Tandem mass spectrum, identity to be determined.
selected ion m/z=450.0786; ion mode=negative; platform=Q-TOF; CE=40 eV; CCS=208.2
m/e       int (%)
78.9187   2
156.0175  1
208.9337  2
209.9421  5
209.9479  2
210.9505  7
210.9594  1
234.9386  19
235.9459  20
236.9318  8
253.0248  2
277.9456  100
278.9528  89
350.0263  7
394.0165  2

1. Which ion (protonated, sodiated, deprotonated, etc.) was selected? [M-H]-
2. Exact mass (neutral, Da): 451.0855
3. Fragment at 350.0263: C13H13BrN5O2-
4. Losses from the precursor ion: C5H8O2 (C5H8O2 (Boc group as isobutene + CO2)) to 350.0263
5. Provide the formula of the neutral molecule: C18H22BrN5O4
6. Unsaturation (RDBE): 10
7. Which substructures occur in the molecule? carbamate; benzene ring; imidazole; aryl bromide
8. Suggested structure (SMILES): CC(C)C(NC(=O)OC(C)(C)C)c1noc(-c2cc(Br)cc3[nH]c(=O)[nH]c23)n1
